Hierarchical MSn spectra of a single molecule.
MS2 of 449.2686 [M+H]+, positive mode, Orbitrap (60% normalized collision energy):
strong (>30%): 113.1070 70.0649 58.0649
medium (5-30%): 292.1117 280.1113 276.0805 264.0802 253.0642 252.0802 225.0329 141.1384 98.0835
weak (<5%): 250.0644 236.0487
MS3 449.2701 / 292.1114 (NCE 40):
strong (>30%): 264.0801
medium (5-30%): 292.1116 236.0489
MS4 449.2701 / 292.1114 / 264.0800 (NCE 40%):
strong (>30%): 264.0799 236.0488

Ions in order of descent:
C22H37N6O2S+, minus C8H19N3 gives C14H18N3O2S+, minus C2H4 gives C12H14N3O2S+
Empirical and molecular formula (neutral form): C22H36N6O2S. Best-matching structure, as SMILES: C1CN(C)CCN1CCCN(C)c1nc(CN(C)C)nc2sc(C(=O)OCC)c(C)c12.
